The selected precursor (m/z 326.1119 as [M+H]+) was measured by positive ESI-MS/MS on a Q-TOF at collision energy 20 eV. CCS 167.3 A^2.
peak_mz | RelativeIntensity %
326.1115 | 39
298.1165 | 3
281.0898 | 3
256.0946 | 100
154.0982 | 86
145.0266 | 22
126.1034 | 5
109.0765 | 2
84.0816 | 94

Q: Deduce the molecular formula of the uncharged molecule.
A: C15H14F3N3O2
Q: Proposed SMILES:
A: O=C(Cc1cc(F)c(F)cc1F)N1CCCCC1c1ncon1
